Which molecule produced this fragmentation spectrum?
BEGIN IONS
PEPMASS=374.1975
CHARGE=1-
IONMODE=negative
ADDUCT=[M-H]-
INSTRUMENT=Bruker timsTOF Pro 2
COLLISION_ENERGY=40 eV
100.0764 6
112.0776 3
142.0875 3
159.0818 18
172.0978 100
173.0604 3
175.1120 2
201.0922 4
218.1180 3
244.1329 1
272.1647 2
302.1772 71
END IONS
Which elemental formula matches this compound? C21H29NO5
Any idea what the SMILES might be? COc1ccc2c(c1)CCCC2CC(=O)N(CCC(=O)O)C1CCOCC1
